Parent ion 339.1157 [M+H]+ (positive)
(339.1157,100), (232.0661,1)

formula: C19H18N2O2S
precursor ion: C19H19N2O2S+
smiles: c1c(CNC(=O)COc2ccccc2C)cncc1-c1ccsc1
instrument: Orbitrap ID-X
collision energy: NCE 15
